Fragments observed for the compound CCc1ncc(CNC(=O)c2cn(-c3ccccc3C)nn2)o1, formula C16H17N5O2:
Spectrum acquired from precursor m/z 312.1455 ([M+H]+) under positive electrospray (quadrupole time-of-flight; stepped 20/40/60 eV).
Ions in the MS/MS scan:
strong, over 30%: 91.055 [C7H7+], 103.055, 110.061 [C6H8NO+], 111.067, 130.066, 158.061, 228.114, 312.146 [C16H18N5O2+]
medium, 5 to 30%: 81.046 [C4H5N2+], 153.066 [C7H9N2O2+], 183.092, 211.089
